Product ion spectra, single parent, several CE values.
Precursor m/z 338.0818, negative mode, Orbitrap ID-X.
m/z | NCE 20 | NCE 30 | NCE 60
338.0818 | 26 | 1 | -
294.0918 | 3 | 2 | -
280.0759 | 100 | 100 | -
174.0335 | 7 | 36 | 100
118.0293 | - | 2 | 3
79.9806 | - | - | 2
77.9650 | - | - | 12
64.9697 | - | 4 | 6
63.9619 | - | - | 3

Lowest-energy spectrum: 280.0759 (C12H14N3O3S-) on top. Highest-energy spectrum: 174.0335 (C5H8N3O2S-) on top.
Precursor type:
[M-H]-
Assign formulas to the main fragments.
280.0759 C12H14N3O3S-, 174.0335 C5H8N3O2S-, 77.9650 NO2S-
Proposed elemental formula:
C14H17N3O5S
Please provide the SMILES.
Cc1cnn(C)c1S(=O)(=O)NCc1cccc(OCC(=O)O)c1
